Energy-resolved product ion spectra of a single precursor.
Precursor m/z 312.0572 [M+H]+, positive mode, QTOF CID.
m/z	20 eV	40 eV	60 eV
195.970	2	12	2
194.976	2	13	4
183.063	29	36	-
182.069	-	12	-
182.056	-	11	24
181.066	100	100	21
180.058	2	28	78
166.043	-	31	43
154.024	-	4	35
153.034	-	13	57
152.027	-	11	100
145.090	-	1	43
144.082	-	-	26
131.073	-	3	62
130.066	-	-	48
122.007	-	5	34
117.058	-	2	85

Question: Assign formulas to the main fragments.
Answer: 166.043 C7H8N3S+, 152.027 C8H7ClN+, 145.090 C10H11N+, 144.082 C10H10N+, 131.073 C9H9N+, 130.066 C9H8N+, 117.058 C8H7N+
Question: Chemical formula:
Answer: C13H14ClN3O2S
Question: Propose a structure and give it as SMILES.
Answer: O=S(=O)(c1c[nH]cn1)N1CCCCc2cc(Cl)ccc21
